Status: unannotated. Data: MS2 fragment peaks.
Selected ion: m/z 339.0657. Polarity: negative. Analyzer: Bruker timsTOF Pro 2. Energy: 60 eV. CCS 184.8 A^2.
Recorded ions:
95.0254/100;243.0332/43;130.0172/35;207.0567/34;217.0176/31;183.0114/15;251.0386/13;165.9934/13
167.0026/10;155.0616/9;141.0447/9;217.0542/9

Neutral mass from [M-H]-: 339.0657 + 1.0073 = 340.0730 Da.
Taking C17H13ClN4O2 from the 116 candidates at 10 ppm (+0.8 ppm error, RDBE 13).
Product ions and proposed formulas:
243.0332 C13H8ClN2O-, loss of C4H4N2O
217.0542 C12H10ClN2-, loss of C5H2N2O2
207.0567 C13H7N2O-, loss of C4H5ClN2O
167.0026 C7H4ClN2O-, loss of C10H8N2O
165.9934 C7H3ClN2O-, loss of C10H9N2O
95.0254 C4H3N2O-, loss of C13H9ClN2O
Portions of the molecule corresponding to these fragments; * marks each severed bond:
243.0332 *C(=O)Nc1ccc(Cl)cc1Nc1ccccc1
217.0542 *Nc1ccc(Cl)cc1Nc1ccccc1
207.0567 *C(=O)Nc1ccc(*)cc1Nc1ccccc1
167.0026 *Nc1cc(Cl)ccc1NC(*)=O
So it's O=C(Nc1ccc(Cl)cc1Nc1ccccc1)c1ccc(=O)[nH]n1, which fits C17H13ClN4O2.
